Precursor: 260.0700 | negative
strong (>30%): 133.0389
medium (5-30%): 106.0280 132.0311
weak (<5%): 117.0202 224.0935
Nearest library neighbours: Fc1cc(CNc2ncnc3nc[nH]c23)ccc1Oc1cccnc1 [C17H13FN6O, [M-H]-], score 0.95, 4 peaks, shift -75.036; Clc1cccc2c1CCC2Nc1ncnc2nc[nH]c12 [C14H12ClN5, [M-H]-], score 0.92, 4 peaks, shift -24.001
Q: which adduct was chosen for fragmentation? [M+Cl]-
Neutral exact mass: 225.1014
Which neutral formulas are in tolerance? C8H16FNO5 (-2.9 ppm), C9H17F2NOS (+3.1 ppm), C12H11N5 (-3.8 ppm); 4 CHNOPSFCl formulas within 5 ppm
What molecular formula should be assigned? C12H11N5
Annotated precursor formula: C12H11ClN5-
Annotate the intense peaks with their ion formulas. 133.0389 C5H3N5-, 132.0311 C5H2N5-
Which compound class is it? Purines and purine derivatives
Groups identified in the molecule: benzene ring; imidazole; pyrimidine
Molecular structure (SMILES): c1ccc(CNc2ncnc3nc[nH]c23)cc1
Which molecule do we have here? 6-Benzylaminopurine
Instrument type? Orbitrap ID-X
Collision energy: 60% (normalized)
